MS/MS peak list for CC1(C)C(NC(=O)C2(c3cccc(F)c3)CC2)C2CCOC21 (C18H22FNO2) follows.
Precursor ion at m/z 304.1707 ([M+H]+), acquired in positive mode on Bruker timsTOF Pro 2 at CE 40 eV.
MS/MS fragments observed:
109.0454, 8 C7H6F+ | 115.0548, 25 | 125.0968, 3 C8H13O+ | 133.0454, 12 C9H6F+ | 135.0609, 100 C9H8F+
